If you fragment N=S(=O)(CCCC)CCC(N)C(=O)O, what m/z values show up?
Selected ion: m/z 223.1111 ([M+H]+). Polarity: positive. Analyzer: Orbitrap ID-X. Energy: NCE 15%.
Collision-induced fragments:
56.049|139,74.023|48,74.060|125,84.044|40,100.039|36,102.055|1000,122.063|396,223.111|254
